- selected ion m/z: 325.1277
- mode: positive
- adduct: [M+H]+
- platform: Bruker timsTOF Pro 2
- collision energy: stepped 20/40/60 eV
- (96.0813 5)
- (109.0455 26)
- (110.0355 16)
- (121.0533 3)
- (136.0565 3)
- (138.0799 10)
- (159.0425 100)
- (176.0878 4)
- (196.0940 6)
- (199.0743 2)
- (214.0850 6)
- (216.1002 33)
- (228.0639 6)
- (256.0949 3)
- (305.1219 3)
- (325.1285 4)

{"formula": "C15H15F3N4O", "fragments": "228.0639 C11H9F3NO+, 216.1002 C11H13F3N+, 214.0850 C11H11F3N+, 159.0425 C8H6F3+, 110.0355 C4H4N3O+", "name": "N-cyclopropyl-5-methyl-N-{[2-(trifluoromethyl)phenyl]methyl}-2H-1,2,3-triazole-4-carboxamide", "smiles": "Cc1n[nH]nc1C(=O)N(Cc1ccccc1C(F)(F)F)C1CC1"}
